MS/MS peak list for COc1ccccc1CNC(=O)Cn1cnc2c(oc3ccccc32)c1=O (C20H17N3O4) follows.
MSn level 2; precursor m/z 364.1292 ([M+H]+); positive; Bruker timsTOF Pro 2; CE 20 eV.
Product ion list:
 Peak m/z     Abund
-------------------
   91.055        40
  121.065       459
  187.051        52
  199.051        63
  227.045       504
  364.130      1000
